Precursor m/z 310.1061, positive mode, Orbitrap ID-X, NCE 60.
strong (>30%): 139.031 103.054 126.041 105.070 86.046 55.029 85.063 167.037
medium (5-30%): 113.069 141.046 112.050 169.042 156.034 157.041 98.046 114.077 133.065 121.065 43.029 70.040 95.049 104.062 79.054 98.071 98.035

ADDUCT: [M+H]+
PRECURSOR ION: C13H17ClN5O2+
FORMULA: C13H16ClN5O2
RDBE: 8
GROUPS: amide, benzene ring, aryl chloride
SMILES: CCn1nnc(NC(=O)COc2cc(C)c(Cl)c(C)c2)n1
